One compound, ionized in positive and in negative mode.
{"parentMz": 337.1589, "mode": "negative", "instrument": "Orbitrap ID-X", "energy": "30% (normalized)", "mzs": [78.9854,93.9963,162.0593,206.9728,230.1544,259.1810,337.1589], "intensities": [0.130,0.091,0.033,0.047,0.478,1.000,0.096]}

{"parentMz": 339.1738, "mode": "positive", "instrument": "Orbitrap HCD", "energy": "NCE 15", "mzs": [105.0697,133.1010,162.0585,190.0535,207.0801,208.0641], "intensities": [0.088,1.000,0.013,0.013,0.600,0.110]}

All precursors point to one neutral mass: 338.1662 from 337.1589 as [M-H]-; 338.1665 from 339.1738 as [M+H]+.
{"formula": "C17H26N2O3S", "fragments": "from the [M-H]- precursor, 259.1810 C16H23N2O-, 230.1544 C15H20NO-, 162.0593 C6H12NO2S-, 93.9963 CH4NO2S-, 78.9854 CH3O2S-", "smiles": "O=C(NC(CC)c1ccc(C)cc1)C1CCCN(S(C)(=O)=O)C1"}
